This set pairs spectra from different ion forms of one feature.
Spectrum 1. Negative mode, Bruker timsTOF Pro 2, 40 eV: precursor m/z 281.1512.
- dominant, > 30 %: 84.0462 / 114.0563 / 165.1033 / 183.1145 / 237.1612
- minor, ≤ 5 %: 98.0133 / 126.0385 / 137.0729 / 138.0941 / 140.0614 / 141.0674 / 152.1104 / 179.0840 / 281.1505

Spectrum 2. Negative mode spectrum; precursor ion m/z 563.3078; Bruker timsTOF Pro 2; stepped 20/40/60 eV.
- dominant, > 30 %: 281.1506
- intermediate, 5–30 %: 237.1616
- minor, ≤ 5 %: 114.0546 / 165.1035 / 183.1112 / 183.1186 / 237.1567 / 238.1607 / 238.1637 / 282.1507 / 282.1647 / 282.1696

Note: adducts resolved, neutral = 282.1585 from 281.1512 as [M-H]-; 282.1575 from 563.3078 as [2M-H]-.
- Elemental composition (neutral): C14H22N2O4
- What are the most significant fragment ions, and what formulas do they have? from the [M-H]- precursor, 237.1612 C13H21N2O2-; 183.1145 C9H15N2O2-; 165.1033 C9H13N2O-; 114.0563 C5H8NO2-; 84.0462 C4H6NO-
- Top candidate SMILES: C1(C(=O)O)CCN(C(=O)C(C(C)C)N2CCCC2=O)C1
- Proposed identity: 1-[3-methyl-2-(2-oxopyrrolidin-1-yl)butanoyl]pyrrolidine-3-carboxylic acid
